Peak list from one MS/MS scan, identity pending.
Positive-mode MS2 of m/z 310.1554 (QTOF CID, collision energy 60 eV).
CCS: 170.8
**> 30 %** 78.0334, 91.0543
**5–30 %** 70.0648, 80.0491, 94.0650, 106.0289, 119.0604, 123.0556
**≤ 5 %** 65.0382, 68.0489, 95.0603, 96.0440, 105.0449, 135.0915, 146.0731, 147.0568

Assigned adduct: [M+H]+. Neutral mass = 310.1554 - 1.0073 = 309.1481 Da.
27 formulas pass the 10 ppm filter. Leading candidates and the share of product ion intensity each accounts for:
C18H19N3O2 +1.3 ppm, 98%
C15H20FN3O3 -2.4 ppm, 99%
C13H20ClN7 +4.1 ppm, 98%
C11H16FN9O +6.3 ppm, 98%
C15H23N3O2S -9.6 ppm, 98%
Both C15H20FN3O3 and C18H19N3O2 rationalize the MS/MS pattern to the same extent, and the correct formula is C18H19N3O2 (+1.3 ppm, RDBE 11).
Main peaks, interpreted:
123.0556 C6H7N2O+, loss of C12H13NO
119.0604 C7H7N2+, loss of C11H13NO2
106.0289 C6H4NO+, loss of C12H16N2O
94.0650 C6H8N+, loss of C12H12N2O2
91.0543 C7H7+, loss of C11H13N3O2; benzyl/tropylium
80.0491 C5H6N+, loss of C13H14N2O2
78.0334 C5H4N+, loss of C13H16N2O2
70.0648 C4H8N+, loss of C14H12N2O2; pyrrolinium (proline/pyrrolidine immonium)
Our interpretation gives N-[1-(2-phenylacetyl)pyrrolidin-3-yl]pyridine-4-carboxamide (C18H19N3O2): O=C(NC1CCN(C(=O)Cc2ccccc2)C1)c1ccncc1
Chiral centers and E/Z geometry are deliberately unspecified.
